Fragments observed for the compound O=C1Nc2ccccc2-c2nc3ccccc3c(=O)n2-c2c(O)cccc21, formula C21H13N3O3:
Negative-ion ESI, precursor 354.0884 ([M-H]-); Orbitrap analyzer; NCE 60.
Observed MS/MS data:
major at m/z 41.9982 [CNO-].
moderate at m/z 311.0804 [C20H11N2O2-], 283.0859 [C19H11N2O-], 167.0497.
minor at m/z 255.0912, 251.0452.
